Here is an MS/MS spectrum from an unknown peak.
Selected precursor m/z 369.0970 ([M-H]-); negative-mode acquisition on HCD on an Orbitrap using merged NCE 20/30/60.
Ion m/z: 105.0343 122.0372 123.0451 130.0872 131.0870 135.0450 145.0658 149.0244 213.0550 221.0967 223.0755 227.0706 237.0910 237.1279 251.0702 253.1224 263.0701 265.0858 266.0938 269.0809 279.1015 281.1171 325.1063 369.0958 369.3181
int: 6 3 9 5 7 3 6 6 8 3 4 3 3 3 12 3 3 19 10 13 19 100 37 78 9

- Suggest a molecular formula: C20H18O7
- Predicted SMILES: c1(C(C)=CC)c2c(c(C)c(O)c1C(=O)O)OC(=O)c1c(C)cc(O)cc1O2
